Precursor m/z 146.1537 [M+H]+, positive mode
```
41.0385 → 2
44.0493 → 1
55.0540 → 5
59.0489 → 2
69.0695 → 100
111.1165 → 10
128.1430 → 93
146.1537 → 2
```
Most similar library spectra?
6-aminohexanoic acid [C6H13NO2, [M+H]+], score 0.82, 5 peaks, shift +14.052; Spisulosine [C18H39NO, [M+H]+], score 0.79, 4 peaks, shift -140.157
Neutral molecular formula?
C8H19NO
MS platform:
Orbitrap ID-X
Which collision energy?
NCE 20
